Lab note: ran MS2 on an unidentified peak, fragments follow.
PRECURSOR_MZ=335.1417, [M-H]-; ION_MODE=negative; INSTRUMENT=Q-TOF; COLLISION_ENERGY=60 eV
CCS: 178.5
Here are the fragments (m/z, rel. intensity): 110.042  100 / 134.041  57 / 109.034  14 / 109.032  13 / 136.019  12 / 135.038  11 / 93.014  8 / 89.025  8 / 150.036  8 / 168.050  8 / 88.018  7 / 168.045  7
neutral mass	336.1485
precursor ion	C17H20FN2O4-
fragments	150.036 C8H5FNO-; 134.041 C8H5FN-; 110.042 C6H5FN-; 109.034 C6H4FN-; 93.014 C6H2F-
formula	C17H21FN2O4
groups	ester; amide; methoxy; benzene ring; piperidine; aryl fluoride
smiles	Fc1ccc(C(=O)OC)c(NC(=O)CC2CCCCN2C(C)=O)c1
name	methyl 2-[2-(1-acetylpiperidin-2-yl)acetamido]-4-fluorobenzoate
